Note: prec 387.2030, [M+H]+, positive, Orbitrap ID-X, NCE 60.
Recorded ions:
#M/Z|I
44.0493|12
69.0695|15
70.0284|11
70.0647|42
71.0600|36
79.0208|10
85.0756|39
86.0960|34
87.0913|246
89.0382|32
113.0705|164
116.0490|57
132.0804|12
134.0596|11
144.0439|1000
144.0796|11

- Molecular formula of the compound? C20H26N4O4
- Structure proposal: CCC(C)C(NC(=O)N1CCN(C(=O)c2cc3ccccc3[nH]2)CC1)C(=O)O
